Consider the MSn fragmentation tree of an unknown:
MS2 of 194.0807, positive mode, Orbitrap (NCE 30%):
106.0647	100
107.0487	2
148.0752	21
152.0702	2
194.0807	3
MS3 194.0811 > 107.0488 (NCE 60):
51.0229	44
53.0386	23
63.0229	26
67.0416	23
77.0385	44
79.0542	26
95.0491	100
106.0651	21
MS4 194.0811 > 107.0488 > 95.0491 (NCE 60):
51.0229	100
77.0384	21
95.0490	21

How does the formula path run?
C10H12NO3+ -(C3H5NO2)-> C7H7O+ -(C)-> C6H7O+
ADDUCT	[M+H]+
FORMULA	C10H11NO3
SMILES	CC(=O)Nc1ccc(CC(=O)O)cc1
NAME	actarit
